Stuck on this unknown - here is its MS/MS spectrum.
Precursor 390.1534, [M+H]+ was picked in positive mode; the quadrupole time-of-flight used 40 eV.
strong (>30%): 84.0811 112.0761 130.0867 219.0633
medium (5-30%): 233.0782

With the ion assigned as [M+H]+, the free molecule has mass 390.1534 - 1.0073 = 389.1461.
formula_candidates=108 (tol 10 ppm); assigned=C18H22F3NO5; error=+2.9 ppm; rdbe=7
Formulas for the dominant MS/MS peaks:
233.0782 C11H12F3O2+, loss of C7H11NO3
219.0633 C10H10F3O2+, loss of C8H13NO3
130.0867 C6H12NO2+, loss of C12H11F3O3
112.0761 C6H10NO+, loss of C12H13F3O4
84.0811 C5H10N+, loss of C13H13F3O5; tetrahydropyridinium (piperidine type)
Which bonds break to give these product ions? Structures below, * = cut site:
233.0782 *CCc1ccc(OCC(F)(F)F)c(OC)c1
219.0633 *Cc1ccc(OCC(F)(F)F)c(OC)c1
130.0867 *N1CCCC(C(=O)O)C1
84.0811 *C1CCCN(*)C1
Everything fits COc1cc(CCC(=O)N2CCCC(C(=O)O)C2)ccc1OCC(F)(F)F, a C18H22F3NO5 molecule.
